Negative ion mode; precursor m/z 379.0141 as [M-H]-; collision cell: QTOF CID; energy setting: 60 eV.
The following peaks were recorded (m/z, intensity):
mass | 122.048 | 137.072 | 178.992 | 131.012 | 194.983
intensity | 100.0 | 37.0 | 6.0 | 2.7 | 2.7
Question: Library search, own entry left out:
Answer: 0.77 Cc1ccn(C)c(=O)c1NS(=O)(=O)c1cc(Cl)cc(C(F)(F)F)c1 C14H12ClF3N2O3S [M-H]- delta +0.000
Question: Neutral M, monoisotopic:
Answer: 380.0209
Question: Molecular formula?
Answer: C14H12ClF3N2O3S
Question: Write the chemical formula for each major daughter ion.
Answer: 137.072 C7H9N2O-, 122.048 C6H6N2O-
Question: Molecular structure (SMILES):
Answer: O=c1c(NS(=O)(=O)c2cc(C(F)(F)F)ccc2Cl)c(C)ccn1C
